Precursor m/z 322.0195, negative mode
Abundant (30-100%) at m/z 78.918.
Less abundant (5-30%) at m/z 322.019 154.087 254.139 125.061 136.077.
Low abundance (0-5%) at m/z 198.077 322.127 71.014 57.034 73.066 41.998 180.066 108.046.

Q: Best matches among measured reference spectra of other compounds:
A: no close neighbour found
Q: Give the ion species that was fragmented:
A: [M-H]-
Q: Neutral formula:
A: C13H14BrN3O2
Q: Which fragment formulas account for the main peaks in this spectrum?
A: 136.077 C8H10NO-, 78.918 Br-
Q: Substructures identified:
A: carboxylic acid, aniline nitrogen, benzene ring, pyrazole, aryl bromide
Q: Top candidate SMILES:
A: O=C(O)c1cc(Br)cc(NCCCn2cccn2)c1
Q: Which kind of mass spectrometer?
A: Orbitrap ID-X, MSn scans merged into one pseudo-MS2
Q: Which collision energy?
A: NCE 20/30/40/60 merged
